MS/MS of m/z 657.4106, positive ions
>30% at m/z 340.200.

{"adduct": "[2M+Na]+", "formula": "C18H27N3O2", "instrument": "Bruker timsTOF Pro 2", "collision_energy": "40 eV", "ccs": "261.8"}
